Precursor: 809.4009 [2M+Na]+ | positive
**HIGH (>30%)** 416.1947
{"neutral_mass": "393.2052", "formula": "C23H27N3O3", "instrument": "Bruker timsTOF Pro 2", "collision_energy": "20 eV", "ccs": "275.1"}
